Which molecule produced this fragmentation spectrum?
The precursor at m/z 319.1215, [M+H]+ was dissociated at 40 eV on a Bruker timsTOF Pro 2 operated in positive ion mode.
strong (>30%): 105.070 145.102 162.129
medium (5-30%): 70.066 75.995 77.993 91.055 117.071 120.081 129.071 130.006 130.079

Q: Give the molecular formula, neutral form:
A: C17H19ClN2O2
Q: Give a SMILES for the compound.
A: Cc1ccccc1C(NC(=O)Cc1c(C)noc1Cl)C1CC1
Q: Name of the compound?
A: 2-(5-chloro-3-methyl-1,2-oxazol-4-yl)-N-[cyclopropyl(2-methylphenyl)methyl]acetamide
